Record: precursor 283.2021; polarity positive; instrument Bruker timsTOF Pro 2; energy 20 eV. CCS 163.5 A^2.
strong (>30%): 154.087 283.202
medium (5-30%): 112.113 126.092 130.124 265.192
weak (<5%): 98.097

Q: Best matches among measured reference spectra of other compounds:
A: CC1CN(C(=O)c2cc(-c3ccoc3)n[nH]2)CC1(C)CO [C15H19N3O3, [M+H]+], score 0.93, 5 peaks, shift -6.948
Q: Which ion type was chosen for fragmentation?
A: [M+H]+
Q: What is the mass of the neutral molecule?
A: 282.1943
Q: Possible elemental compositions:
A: C15H26N2O3 (+1.7 ppm), C13H28F2N2S (+2.5 ppm), C10H27ClN6O (+4.7 ppm); 10 CHNOPSFCl formulas within 10 ppm
Q: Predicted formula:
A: C15H26N2O3
Q: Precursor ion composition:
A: C15H27N2O3+
Q: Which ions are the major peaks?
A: 154.087 C8H12NO2+; 126.092 C7H12NO+; 112.113 C7H14N+
Q: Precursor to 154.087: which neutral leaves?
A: C7H15NO
Q: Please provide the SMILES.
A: O=C1CCCCCN1CC(=O)N1CCCCC1CCO
